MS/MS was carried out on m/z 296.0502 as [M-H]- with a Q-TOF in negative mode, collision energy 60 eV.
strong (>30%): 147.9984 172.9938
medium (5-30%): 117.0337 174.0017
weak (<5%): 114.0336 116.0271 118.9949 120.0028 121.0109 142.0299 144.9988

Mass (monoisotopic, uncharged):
297.0572
Looking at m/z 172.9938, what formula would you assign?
C9H3NOS-
Molecular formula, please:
C15H11N3O2S
What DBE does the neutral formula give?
12
Please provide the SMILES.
NC(=O)c1cc(-c2csc(-c3cccnc3)n2)ccc1O
